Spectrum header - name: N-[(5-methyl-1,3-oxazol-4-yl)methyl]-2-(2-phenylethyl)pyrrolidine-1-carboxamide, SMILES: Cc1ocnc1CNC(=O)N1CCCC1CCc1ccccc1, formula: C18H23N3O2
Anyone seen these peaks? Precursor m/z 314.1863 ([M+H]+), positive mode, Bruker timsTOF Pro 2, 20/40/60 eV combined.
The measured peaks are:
202.1230 100
91.0545 80
98.0603 60
176.1437 48
314.1865 39
117.0703 32
219.1494 25
70.0652 22
96.0446 17
184.1123 16
115.0545 11
129.0699 9
131.0858 8
156.0812 8
139.0506 7
105.0701 5
157.1016 5
128.0583 3
84.0807 3
174.1279 3
CCS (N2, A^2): 169.8
